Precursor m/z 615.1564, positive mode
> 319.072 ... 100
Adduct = [2M+Na]+
Formula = C13H16N2O4S
Fragments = 319.072 C13H16N2NaO4S+
Instrument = Bruker timsTOF Pro 2
Collision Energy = 40 eV
Ccs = 227.0
